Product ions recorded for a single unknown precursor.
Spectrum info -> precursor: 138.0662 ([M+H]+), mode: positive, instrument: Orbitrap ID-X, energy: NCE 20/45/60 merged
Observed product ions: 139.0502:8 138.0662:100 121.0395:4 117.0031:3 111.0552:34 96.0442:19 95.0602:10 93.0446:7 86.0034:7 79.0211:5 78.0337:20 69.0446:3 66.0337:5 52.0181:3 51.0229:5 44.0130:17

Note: [M+H]+ assumed; M = 138.0662 - 1.0073 = 137.0589 Da.
Just C6H7N3O matches inside 5 ppm; mass error +0.1 ppm, RDBE 5.
The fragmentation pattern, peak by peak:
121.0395 C6H5N2O+, loss of ammonia (H3N)
95.0602 C5H7N2+, loss of isocyanic acid (CHNO)
93.0446 C5H5N2+, loss of formamide (or NH3 + CO) (CH3NO)
78.0337 C5H4N+, loss of CH4N2O
44.0130 CH2NO+, loss of C5H6N2
Substructure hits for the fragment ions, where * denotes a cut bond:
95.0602 *c1ccc(N)nc1
93.0446 *c1ccc(N)nc1
78.0337 *c1ccc(*)nc1
Spectrum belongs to 6-aminonicotinamide (C6H7N3O); structure given as c1nc(N)ccc1C(N)=O.
Natural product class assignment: Alkaloids > Peptide alkaloids
